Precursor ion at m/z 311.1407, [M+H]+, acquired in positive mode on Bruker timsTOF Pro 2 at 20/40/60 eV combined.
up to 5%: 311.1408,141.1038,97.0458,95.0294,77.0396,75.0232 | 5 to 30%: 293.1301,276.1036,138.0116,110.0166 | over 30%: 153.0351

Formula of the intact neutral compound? C15H19FN2O4
Which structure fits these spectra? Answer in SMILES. COc1cccc(F)c1C(=O)N1CCCC(O)(CC(N)=O)C1
